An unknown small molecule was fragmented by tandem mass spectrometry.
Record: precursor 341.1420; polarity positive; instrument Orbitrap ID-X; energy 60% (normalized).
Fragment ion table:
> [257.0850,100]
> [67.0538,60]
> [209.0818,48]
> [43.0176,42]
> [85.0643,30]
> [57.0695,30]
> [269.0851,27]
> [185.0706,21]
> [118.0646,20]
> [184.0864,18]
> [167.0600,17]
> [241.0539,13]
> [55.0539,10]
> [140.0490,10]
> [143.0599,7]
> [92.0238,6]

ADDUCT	[M+H]+
NEUTRAL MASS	340.1358
PRECURSOR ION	C18H21N4OS+
FRAGMENTS	257.0850 C13H13N4S+; 209.0818 C12H9N4+; 67.0538 C5H7+
DIAGNOSTIC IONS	57.0695 = butyl cation
FORMULA	C18H20N4OS
RDBE	11
GROUPS	nitrile; thioether; benzene ring; pyrimidine
SMILES	C(#N)c1c(NCC2CCCO2)nc(SC)nc1-c1ccc(C)cc1
